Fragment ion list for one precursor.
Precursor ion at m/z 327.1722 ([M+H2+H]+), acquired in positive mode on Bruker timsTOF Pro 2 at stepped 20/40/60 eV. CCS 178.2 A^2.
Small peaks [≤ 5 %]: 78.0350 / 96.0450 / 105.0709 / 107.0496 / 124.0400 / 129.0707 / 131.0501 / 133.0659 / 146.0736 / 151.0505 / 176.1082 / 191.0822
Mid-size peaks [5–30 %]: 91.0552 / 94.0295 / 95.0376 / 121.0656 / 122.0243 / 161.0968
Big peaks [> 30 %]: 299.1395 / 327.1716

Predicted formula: C16H24N2O3S. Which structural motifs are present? amide, sulfonamide, benzene ring, pyrrolidine. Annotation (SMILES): C1CCCN1S(=O)(=O)CCCC(=O)N(C)c1cccc(C)c1. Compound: N-methyl-N-(3-methylphenyl)-4-(pyrrolidine-1-sulfonyl)butanamide.
